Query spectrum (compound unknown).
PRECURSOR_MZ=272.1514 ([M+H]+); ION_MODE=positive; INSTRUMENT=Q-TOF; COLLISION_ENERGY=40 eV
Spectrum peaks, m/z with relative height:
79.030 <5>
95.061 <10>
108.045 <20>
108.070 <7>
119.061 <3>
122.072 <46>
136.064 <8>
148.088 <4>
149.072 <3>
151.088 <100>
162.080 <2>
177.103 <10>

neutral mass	271.1433
precursor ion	C14H18N5O+
fragments	151.088 C8H11N2O+; 122.072 C6H8N3+; 108.045 C6H6NO+
formula	C14H17N5O
rdbe	9
groups	methoxy; aniline nitrogen; pyridine; piperazine
name	2-[4-(4-methoxypyridin-2-yl)piperazin-1-yl]pyrazine
smiles	c1(N2CCN(c3cnccn3)CC2)cc(OC)ccn1
